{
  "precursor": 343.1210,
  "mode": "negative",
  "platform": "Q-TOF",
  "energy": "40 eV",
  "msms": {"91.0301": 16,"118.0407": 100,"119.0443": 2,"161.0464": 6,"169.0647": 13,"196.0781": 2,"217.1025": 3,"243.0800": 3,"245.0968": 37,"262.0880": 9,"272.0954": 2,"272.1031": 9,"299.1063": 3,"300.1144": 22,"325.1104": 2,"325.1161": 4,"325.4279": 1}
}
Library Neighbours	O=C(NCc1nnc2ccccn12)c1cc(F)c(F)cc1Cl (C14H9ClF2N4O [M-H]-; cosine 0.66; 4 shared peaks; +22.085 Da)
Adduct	[M-H]-
Candidate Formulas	C10H25N4O5PS (-0.1 ppm), C20H16N4O2 (+2.8 ppm), C12H23F2N2O5P (-8.7 ppm), C13H21N4O5P (+9.6 ppm); 72 CHNOPSFCl formulas within 10 ppm
Formula	C20H16N4O2
Fragments	169.0647 C12H9O-; 161.0464 C7H5N4O-; 118.0407 C6H4N3-
Groups	amide; phenol; benzene ring; pyridine
Smiles	O=C(NCc1ccc(-c2ccc(O)cc2)cc1)c1ccc2nncn2c1
